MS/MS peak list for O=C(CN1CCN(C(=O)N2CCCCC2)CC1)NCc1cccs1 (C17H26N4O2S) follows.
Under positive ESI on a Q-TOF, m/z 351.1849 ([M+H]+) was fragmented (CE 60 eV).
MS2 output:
strong (>30%): 97.0113 [C5H5S+] 112.0761 [C6H10NO+]
medium (5-30%): 99.0922 [C5H11N2+] 69.0705 [C5H9+] 125.0710 [C6H9N2O+]
weak (<5%): 84.0813 [C5H10N+] 97.0765 [C5H9N2+] 70.0658 [C4H8N+]
